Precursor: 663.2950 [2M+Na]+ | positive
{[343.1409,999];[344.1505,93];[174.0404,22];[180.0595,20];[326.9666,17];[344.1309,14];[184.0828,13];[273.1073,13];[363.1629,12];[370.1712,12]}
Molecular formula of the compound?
C20H20N2O2
Propose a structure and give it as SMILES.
CC1(C)CN(C(=O)CCc2ccc(C#N)cc2)c2ccccc2O1
MS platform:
Bruker timsTOF Pro 2
Collision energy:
40 eV
Collision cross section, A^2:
242.4
